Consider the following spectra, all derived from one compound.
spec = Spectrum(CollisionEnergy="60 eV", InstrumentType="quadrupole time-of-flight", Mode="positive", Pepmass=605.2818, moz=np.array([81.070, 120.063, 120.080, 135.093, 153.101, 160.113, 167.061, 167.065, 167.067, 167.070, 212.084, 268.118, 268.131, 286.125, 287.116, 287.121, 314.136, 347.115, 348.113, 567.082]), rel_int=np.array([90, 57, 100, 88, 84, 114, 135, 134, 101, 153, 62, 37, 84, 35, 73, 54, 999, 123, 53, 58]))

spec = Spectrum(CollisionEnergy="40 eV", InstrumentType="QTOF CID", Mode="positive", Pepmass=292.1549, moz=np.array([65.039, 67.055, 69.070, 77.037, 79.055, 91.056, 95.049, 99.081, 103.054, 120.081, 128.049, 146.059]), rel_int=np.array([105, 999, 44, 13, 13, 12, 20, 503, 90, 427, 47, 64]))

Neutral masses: 291.1463 from 605.2818 as [2M+Na]+; 291.1476 from 292.1549 as [M+H]+.
formula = C16H21NO4
fragments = from the [2M+Na]+ precursor, 314.136 C16H21NNaO4+; 167.070 C9H11O3+; 160.113 C11H14N+; 120.080 C8H10N+; 81.070 C6H9+
smiles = COCC1(C(=O)NC(Cc2ccccc2)C(=O)O)CCC1
